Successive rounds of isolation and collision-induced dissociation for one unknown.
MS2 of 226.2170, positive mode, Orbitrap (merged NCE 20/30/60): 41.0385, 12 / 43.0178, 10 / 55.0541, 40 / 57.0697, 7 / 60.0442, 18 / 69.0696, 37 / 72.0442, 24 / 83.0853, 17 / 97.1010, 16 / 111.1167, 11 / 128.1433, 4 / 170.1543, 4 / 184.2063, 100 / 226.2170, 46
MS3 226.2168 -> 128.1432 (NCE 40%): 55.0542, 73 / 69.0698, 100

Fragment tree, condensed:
C14H28NO+ -(C6H10O)-> C8H18N+
1. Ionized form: [M+H-H2O]+
2. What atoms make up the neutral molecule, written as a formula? C14H29NO2
3. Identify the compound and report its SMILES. OC(C)(C)CCCCCCCCCNC(C)=O
